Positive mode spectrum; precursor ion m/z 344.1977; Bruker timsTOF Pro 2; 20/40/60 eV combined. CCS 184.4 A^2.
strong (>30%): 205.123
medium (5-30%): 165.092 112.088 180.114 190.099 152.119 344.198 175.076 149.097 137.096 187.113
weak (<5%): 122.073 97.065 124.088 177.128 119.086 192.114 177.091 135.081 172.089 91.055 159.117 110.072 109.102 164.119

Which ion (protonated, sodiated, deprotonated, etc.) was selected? [M+H]+. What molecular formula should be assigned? C19H25N3O3. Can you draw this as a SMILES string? Cc1c(C)c2c(c(C)c1O)CCC(C)(C(=O)N(C)c1ccn(C)n1)O2. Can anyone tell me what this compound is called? 6-hydroxy-N,2,5,7,8-pentamethyl-N-(1-methyl-1H-pyrazol-3-yl)-3,4-dihydro-2H-1-benzopyran-2-carboxamide.
